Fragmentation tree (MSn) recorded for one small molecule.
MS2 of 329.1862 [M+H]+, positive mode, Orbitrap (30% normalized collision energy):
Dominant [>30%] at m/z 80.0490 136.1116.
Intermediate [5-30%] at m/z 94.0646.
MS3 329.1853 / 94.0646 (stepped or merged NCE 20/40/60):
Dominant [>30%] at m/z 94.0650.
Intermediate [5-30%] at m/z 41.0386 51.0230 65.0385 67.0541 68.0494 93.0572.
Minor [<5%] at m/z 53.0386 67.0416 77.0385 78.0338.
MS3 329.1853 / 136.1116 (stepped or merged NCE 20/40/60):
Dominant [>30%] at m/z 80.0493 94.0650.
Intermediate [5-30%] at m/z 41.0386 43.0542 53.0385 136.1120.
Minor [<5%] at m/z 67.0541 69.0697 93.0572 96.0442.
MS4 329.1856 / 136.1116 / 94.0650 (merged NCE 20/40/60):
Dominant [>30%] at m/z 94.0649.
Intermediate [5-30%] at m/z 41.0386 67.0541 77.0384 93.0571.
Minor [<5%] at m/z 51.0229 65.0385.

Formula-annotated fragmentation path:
C19H25N2O3+, minus C13H17NO3 gives C6H8N+
C19H25N2O3+, minus C10H11NO3 gives C9H14N+, minus C3H6 gives C6H8N+
formula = C19H24N2O3
smiles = CC(C)CC(C(=O)Nc1ccc2c(c1)OCCCO2)n1cccc1
name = N-(3,4-dihydro-2H-1,5-benzodioxepin-7-yl)-4-methyl-2-(1H-pyrrol-1-yl)pentanamide
